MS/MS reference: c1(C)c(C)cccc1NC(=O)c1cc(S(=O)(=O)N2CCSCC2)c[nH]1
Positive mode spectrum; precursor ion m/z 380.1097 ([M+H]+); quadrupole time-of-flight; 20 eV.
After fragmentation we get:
(380.1103 49)
(277.0646 100)
(259.0212 8)
(233.0417 10)
(213.1027 27)
(197.1081 8)
(165.9998 45)
(104.0533 13)
CCS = 198.9
